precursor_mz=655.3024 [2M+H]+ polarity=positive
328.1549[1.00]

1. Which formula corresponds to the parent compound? C19H21NO4
2. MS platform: Bruker timsTOF Pro 2
3. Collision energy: 20 eV
4. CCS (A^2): 287.9
